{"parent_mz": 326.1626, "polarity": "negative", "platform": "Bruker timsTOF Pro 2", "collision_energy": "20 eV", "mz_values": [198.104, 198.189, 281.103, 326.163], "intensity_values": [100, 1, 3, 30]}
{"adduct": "[M-H]-", "neutral_mass": "327.1695", "candidate_formulas": "C9H23ClFN9O (+0.2 ppm), C17H21N5O2 (+1.1 ppm), C12H21F4N5O (+5.1 ppm), C9H26ClN9S (-6.6 ppm), C13H27ClFN3O3 (-8.0 ppm); 30 CHNOPSFCl formulas within 10 ppm", "formula": "C17H21N5O2", "fragments": "281.103 C15H13N4O2-; 198.104 C12H12N3-", "smiles": "CN(C)C(=O)CNC(=O)Nc1c2c(nn1-c1ccccc1)CCC2"}
